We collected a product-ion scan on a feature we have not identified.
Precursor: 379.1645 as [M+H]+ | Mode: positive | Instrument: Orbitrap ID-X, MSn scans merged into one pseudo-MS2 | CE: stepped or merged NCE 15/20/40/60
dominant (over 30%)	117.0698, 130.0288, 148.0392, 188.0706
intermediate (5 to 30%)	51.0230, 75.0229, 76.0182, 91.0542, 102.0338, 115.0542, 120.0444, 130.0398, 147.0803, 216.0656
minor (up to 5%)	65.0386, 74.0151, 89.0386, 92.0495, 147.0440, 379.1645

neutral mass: 378.1580
precursor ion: C22H23N2O4+
fragments: 188.0706 C11H10NO2+; 148.0392 C8H6NO2+; 147.0803 C10H11O+; 130.0288 C8H4NO+; 120.0444 C7H6NO+; 117.0698 C9H9+; 91.0542 C7H7+; 75.0229 C6H3+
diagnostic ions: 91.0542 = benzyl/tropylium
formula: C22H22N2O4
groups: amide, imide, benzene ring
smiles: CC(C)(C(=O)NCc1cccc2c1CCOC2)N1C(=O)c2ccccc2C1=O
